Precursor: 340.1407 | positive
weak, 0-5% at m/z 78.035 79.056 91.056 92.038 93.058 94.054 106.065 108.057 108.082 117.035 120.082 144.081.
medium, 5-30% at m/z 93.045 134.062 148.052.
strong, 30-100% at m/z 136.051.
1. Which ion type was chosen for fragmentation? [M+H]+
2. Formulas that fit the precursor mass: C16H25Cl2F2N (+0.6 ppm), C17H17N5O3 (+0.8 ppm), C9H18F5N5O3 (+1.3 ppm), C14H24ClF2N3S (-3.9 ppm), C12H26ClN5S2 (+4.7 ppm); 49 CHNOPSFCl formulas within 10 ppm
3. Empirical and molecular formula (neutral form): C17H17N5O3
4. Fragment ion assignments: 148.052 C7H6N3O+, 144.081 C10H10N+, 136.051 C6H6N3O+, 134.062 C8H8NO+, 117.035 C8H5O+, 108.082 C7H10N+, 106.065 C7H8N+, 93.058 C6H7N+
5. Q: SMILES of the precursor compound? Cc1cc(C(N)=O)ccc1NC(=O)CCn1nc2ccccn2c1=O
6. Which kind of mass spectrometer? Bruker timsTOF Pro 2
7. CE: 60 eV
8. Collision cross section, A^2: 187.1
